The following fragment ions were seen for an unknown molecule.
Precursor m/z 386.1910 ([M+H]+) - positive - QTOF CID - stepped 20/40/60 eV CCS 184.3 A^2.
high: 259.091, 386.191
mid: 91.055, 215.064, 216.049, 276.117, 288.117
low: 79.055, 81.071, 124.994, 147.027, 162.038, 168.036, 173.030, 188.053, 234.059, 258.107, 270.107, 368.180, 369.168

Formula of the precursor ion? C21H28N3O2S+. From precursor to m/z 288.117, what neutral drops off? C6H10O. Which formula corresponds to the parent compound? C21H27N3O2S. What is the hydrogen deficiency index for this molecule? 10. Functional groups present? amide, secondary amine, benzene ring, thiazole. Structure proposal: O=C(c1csc(CCc2ccccc2)n1)N1CCNCCC12CCOCC2.
